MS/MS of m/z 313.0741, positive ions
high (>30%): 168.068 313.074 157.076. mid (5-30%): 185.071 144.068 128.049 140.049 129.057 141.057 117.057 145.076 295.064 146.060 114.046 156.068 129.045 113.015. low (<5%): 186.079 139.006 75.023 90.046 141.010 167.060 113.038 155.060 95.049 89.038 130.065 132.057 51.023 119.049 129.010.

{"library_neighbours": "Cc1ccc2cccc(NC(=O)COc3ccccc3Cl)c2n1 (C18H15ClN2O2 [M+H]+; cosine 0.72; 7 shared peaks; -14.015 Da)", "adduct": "[M+H]+", "candidate_formulas": "C17H13ClN2O2 (+0.9 ppm), C16H13N2O3P (+1.4 ppm), C9H17ClN4O4S (+2.9 ppm), C9H11F3N4O5 (-4.3 ppm); 35 CHNOPSFCl formulas within 5 ppm", "formula": "C17H13ClN2O2", "fragments": "185.071 C11H9N2O+, 168.068 C11H8N2+, 157.076 C10H9N2+, 144.068 C9H8N2+, 128.049 C9H6N+", "smiles": "O=C(COc1ccc(Cl)cc1)Nc1cccc2cccnc12", "instrument": "Orbitrap ID-X, MSn scans merged into one pseudo-MS2", "collision_energy": "stepped or merged NCE 20/30/40/60"}
